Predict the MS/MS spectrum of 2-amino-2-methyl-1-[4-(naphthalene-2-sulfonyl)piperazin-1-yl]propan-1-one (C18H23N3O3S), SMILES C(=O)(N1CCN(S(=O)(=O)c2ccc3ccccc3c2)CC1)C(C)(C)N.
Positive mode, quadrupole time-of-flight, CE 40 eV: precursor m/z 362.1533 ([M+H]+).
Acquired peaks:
85.0765 0.28 (C4H9N2+); 86.0842 0.19 (C4H10N2+); 127.0549 0.13 (C10H7+); 155.0608 0.03; 191.0159 0.09 (C10H7O2S+); 277.1010 1.00 (C14H17N2O2S+)
